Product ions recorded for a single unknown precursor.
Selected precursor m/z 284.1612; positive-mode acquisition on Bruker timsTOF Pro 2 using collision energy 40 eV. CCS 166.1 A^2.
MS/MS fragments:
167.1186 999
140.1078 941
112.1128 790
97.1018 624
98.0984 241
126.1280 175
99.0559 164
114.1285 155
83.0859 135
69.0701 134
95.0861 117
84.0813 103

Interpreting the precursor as [M+H]+ gives M = 284.1612 - 1.0073, i.e. 283.1539 Da.
Formula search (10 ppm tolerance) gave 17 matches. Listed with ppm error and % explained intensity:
C14H17N7 -2.2 ppm, 71%
C13H21N3O4 +2.5 ppm, 95%
C11H23F2N3OS +3.3 ppm, 73%
C11H18FN7O -6.2 ppm, 95%
C13H22ClN5 -8.7 ppm, 71%
Tie-break: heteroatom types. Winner C13H21N3O4 (+2.5 ppm, RDBE 5); runner-up C11H18FN7O needs more element kinds.
My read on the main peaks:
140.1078 C8H14NO+, loss of C5H8N2O3
126.1280 C8H16N+, loss of C5H6N2O4
114.1285 C7H16N+, loss of C6H6N2O4
112.1128 C7H14N+, loss of C6H8N2O4
99.0559 C4H7N2O+, loss of C9H15NO3
98.0984 C6H12N+, loss of C7H10N2O4
97.1018 C7H13+, loss of C6H9N3O4
Which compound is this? 3-[2-(3,5-dimethylpiperidin-1-yl)-2-oxoethyl]-5-(methoxymethyl)-2,3-dihydro-1,3,4-oxadiazol-2-one, C13H21N3O4, SMILES COCc1nn(CC(=O)N2CC(C)CC(C)C2)c(=O)o1.
